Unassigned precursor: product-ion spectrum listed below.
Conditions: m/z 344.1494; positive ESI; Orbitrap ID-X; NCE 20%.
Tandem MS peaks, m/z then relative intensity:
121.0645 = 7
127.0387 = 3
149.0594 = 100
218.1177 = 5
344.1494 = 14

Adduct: [M+H]+
Neutral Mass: 343.1420
Precursor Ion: C19H22NO5+
Fragments: 218.1177 C13H16NO2+; 149.0594 C9H9O2+; 121.0645 C8H9O+
Formula: C19H21NO5
Groups: amide; benzene ring; pyrrolidine
Smiles: CCOc1ccccc1C(=O)N1CCC(Oc2cc(C)oc(=O)c2)C1
